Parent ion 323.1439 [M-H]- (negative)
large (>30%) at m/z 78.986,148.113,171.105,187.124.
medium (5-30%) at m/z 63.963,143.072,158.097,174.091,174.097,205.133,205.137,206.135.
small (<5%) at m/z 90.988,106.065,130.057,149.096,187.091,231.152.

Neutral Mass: 324.1508
Candidate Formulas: C14H18F2N6O (+0.5 ppm), C16H24N2O3S (+1.3 ppm), C15H29ClO3S (-4.4 ppm), C16H24F4S (-7.1 ppm), C16H21FN2O4 (+8.1 ppm); 40 CHNOPSFCl formulas within 10 ppm
Formula: C16H24N2O3S
Groups: amide, sulfone, tertiary amine, benzene ring
Smiles: Cc1cccc(C(C)C)c1NC(=O)CN1CCS(=O)(=O)CC1
Instrument: Bruker timsTOF Pro 2
Collision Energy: 60 eV
Ccs: 177.9
